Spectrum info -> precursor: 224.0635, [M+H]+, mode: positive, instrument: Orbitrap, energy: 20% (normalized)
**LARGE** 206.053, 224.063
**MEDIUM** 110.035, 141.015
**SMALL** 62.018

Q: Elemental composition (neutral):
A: C10H7F2N3O
Q: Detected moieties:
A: amide, benzene ring, pyrazole, aryl fluoride
Q: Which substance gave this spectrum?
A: CRAC intermediate 1
Q: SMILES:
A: c1cc(F)c(C(=O)Nc2ccn[nH]2)c(F)c1
